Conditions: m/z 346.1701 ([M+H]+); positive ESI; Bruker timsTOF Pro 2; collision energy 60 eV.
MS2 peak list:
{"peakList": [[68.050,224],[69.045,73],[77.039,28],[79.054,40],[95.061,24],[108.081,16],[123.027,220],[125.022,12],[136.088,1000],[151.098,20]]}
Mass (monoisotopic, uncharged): 345.1623
Formula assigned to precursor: C17H24N5OS+
Q: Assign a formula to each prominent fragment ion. 136.088 C7H10N3+, 123.027 C7H7S+, 79.054 C6H7+, 69.045 C3H5N2+, 68.050 C4H6N+
Which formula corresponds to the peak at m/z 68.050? C4H6N+
Going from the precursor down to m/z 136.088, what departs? C10H14N2OS
Any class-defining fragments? 77.039 = phenyl
Top-ranked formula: C17H23N5OS
Calculate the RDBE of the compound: 9
What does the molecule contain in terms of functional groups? urea, thioether, benzene ring
Compound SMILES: Cc1ccc(SCCNC(=O)NC2CCCn3nc(C)nc32)cc1
